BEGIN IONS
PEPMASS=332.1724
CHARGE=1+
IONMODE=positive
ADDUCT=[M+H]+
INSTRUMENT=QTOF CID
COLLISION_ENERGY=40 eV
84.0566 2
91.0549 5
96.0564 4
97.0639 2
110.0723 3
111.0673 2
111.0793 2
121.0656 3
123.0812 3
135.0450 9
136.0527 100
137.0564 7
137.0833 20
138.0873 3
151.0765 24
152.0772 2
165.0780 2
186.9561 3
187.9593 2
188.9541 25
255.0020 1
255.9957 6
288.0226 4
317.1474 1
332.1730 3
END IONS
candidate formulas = C15H29Cl2F2N (+1.8 ppm), C16H21N5O3 (+2.1 ppm), C11H22ClN9O (+4.6 ppm), C10H23F2N5O5 (-4.8 ppm), C9H26FN7OS2 (+8.1 ppm); 35 CHNOPSFCl formulas within 10 ppm
formula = C16H21N5O3
groups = amide, methoxy, secondary amine, benzene ring
smiles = COc1cccc(CNC(=O)C2Cn3c(C)nnc3CN2)c1OC
name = N-[(2,3-dimethoxyphenyl)methyl]-3-methyl-5H,6H,7H,8H-[1,2,4]triazolo[4,3-a]pyrazine-6-carboxamide
